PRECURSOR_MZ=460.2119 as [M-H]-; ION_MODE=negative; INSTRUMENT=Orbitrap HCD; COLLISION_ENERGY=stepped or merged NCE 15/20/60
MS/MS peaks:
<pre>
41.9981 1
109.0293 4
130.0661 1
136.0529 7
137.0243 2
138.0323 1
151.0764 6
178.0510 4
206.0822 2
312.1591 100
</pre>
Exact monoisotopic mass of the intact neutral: 461.2202. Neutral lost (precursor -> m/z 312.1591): C9H8O2. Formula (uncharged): C28H31NO5. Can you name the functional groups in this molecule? carboxylic acid; amide; methoxy; benzene ring. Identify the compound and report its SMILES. COc1cc(C(=O)N(CCCc2ccccc2)Cc2ccc(CC(=O)O)cc2)cc(OC)c1C.
